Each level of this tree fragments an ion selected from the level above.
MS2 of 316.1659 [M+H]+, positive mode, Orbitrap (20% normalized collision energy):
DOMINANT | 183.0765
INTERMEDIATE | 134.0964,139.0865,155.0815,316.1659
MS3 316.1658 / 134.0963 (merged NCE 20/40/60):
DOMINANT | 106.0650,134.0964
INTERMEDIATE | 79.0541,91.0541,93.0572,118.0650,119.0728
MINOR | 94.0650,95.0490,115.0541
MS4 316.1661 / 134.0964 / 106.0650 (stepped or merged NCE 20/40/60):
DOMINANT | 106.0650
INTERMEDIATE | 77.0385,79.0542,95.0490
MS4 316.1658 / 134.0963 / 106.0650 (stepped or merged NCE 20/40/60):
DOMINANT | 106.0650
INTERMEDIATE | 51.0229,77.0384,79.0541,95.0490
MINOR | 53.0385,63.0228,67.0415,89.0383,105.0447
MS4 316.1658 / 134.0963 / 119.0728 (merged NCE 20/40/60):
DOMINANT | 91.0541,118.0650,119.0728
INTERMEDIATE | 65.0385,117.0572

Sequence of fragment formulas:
C17H22N3O3+, minus C8H10N2O3 gives C9H12N+, minus C2H4 gives C7H8N+
C17H22N3O3+, minus C8H10N2O3 gives C9H12N+, minus C2H4 gives C7H8N+
C17H22N3O3+, minus C8H10N2O3 gives C9H12N+, minus CH3 gives C8H9N+
Formula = C17H21N3O3
Smiles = CC1Cc2ccccc2N1C(=O)CCCN1C(=O)CN(C)C1=O
